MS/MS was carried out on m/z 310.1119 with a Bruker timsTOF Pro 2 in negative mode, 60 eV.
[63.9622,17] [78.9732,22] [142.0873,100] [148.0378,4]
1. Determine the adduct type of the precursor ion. [M-H]-
2. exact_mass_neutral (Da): 311.1191
3. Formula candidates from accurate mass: C15H21NO4S (+0.2 ppm), C16H22FNS2 (+4.5 ppm), C11H20F2N3O3P (-6.0 ppm), C11H17N7O2S (+8.8 ppm); 34 CHNOPSFCl formulas within 10 ppm
4. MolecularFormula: C15H21NO4S
5. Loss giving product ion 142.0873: C8H8O2S
6. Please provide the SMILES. Cc1cccc(CS(=O)(=O)NC2CCC(C(=O)O)CC2)c1
7. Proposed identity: 4-[(3-methylphenyl)methanesulfonamido]cyclohexane-1-carboxylic acid
